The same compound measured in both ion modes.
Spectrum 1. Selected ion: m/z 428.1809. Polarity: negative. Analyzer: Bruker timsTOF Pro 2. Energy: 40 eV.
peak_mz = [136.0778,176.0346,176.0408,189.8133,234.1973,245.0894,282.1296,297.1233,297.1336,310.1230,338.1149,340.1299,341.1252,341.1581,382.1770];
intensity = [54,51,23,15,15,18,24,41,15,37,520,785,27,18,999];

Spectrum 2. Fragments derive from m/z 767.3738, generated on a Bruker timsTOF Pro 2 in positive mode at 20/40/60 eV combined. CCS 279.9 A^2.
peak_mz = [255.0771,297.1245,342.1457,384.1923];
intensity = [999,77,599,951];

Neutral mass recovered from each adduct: 383.1827 from 428.1809 as [M+HCOO]-; 383.1833 from 767.3738 as [2M+H]+.
formula	C21H25N3O4
fragments	from the [M+HCOO]- precursor, 382.1770 C21H24N3O4-; 340.1299 C18H18N3O4-; 338.1149 C18H16N3O4-; 297.1233 C17H17N2O3-; 136.0778 C8H10NO-
smiles	Cc1ccc(NC(=O)c2ccc(OC(C)C)nc2)cc1C(=O)N1CCOCC1
